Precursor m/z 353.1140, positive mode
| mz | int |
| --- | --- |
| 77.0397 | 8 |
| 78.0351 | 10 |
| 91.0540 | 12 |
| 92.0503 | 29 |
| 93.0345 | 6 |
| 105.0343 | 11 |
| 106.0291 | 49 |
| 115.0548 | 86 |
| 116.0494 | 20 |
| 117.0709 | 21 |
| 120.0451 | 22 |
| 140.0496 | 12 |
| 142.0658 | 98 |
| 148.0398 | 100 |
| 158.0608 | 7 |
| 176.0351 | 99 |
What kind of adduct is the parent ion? [M+H]+. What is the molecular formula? C19H16N2O5. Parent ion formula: C19H17N2O5+. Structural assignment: O=C1COc2ccc(C(=O)N3CCc4ccc(C(=O)O)cc4C3)cc2N1. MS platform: Bruker timsTOF Pro 2. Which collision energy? 60 eV. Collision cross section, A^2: 186.9.
